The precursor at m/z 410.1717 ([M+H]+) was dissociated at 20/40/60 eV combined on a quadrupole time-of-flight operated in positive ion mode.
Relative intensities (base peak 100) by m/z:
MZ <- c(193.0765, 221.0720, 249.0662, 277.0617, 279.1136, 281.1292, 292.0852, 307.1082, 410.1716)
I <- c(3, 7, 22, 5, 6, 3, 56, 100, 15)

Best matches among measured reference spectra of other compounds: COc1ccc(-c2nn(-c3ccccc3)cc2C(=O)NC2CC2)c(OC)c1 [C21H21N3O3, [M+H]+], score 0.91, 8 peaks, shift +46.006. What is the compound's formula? C22H23N3O5. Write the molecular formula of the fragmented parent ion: C22H24N3O5+. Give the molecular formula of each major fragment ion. 307.1082 C18H15N2O3+; 279.1136 C17H15N2O2+. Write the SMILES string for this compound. COc1ccc(-c2nn(-c3ccccc3)cc2C(=O)N(C)CCC(=O)O)c(OC)c1.
